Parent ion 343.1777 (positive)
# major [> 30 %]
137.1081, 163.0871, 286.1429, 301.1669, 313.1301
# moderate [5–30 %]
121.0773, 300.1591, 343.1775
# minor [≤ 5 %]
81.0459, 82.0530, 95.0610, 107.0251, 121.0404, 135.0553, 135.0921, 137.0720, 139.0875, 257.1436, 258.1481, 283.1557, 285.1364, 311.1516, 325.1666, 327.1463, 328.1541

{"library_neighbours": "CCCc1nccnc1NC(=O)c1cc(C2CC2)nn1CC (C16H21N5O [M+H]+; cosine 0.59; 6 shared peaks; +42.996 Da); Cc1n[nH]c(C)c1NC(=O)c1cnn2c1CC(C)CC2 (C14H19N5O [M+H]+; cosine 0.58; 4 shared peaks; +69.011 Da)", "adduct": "[M+H]+", "candidate_formulas": "C15H29ClF2N2S (-1.1 ppm), C14H30O7S (-2.3 ppm), C18H22N4O3 (+3.6 ppm), C17H27ClF4 (-9.7 ppm); 46 CHNOPSFCl formulas within 10 ppm", "formula": "C18H22N4O3", "groups": "amide, methoxy, benzene ring, imidazole", "smiles": "COc1cc(NC(=O)c2cnc3n2CCCCC3)ccc1NC(C)=O", "instrument": "Bruker timsTOF Pro 2", "collision_energy": "40 eV", "ccs": "183.1"}
